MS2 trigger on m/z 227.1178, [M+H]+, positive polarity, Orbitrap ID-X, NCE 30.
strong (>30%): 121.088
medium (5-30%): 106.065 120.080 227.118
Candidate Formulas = C14H14N2O (-0.4 ppm), C6H16ClFN6 (-1.7 ppm), C6H18N4O3S (+2.5 ppm)
Formula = C14H14N2O
Precursor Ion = C14H15N2O+
Fragments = 121.088 C8H11N+, 120.080 C8H10N+, 106.065 C7H8N+
Class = Carbonyl compounds
Groups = ketone; pyridine
Smiles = CC(C)(C(=O)c1cccnc1)c1cccnc1
Name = metyrapone
